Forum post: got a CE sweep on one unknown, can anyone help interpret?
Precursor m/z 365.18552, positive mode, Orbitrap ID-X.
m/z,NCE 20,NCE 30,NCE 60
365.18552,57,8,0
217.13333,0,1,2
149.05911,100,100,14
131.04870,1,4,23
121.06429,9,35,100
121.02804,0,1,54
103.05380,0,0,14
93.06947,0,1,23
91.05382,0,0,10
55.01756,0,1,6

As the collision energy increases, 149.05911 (C9H9O2+) gives way to 121.06429 (C8H9O+) as the dominant ion.
Adduct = [M+H]+
Fragments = 149.05911 C9H9O2+, 131.04870 C9H7O+, 121.06429 C8H9O+, 121.02804 C7H5O2+, 103.05380 C8H7+, 93.06947 C7H9+
Formula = C22H24N2O3
Smiles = CCOc1ccccc1C(=O)Nc1ccc2c(c1)CCCN2C(=O)C1CC1
